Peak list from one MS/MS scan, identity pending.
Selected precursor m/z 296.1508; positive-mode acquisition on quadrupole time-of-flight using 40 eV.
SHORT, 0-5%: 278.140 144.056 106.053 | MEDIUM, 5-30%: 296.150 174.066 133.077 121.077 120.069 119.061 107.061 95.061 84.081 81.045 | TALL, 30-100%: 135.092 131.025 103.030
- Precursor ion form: [M+H]+
- Give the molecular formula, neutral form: C16H17N5O
- Compound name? 5-cyano-N-({5H,6H,7H,8H-imidazo[1,2-a]pyridin-6-yl}methyl)-N-methylpyridine-2-carboxamide
- Resolved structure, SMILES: CN(CC1CCc2nccn2C1)C(=O)c1ccc(C#N)cn1
